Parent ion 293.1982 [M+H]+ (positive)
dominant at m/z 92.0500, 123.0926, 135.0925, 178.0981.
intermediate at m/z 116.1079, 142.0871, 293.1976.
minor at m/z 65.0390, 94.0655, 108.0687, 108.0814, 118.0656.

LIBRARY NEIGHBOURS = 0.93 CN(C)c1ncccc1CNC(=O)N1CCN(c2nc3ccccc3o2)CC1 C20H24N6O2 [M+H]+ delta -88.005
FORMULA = C15H24N4O2
SMILES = CN(C)c1ncccc1CNC(=O)N1CCC(CO)CC1
INSTRUMENT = Bruker timsTOF Pro 2
COLLISION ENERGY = 20/40/60 eV combined
CCS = 171.7
